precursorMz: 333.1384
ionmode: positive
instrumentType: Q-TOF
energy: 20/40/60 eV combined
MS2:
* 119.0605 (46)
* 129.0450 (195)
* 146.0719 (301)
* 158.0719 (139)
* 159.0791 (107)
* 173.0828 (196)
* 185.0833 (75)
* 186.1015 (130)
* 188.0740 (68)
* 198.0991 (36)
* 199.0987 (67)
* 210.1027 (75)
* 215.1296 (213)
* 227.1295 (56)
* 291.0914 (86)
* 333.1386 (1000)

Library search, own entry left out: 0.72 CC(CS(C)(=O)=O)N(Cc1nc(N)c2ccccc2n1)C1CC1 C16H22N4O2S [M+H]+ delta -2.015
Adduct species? [M+H]+
Formula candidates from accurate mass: C16H26ClO3P (+0.9 ppm), C16H20N4O2S (+1.3 ppm), C14H25N2O3PS (-3.7 ppm); 64 CHNOPSFCl formulas within 10 ppm
Provide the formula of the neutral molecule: C16H20N4O2S
functional_groups: sulfone, tertiary amine, benzene ring, pyrimidine
Proposed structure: C=CCN(Cc1nc(N)c2ccccc2n1)C1CCS(=O)(=O)C1
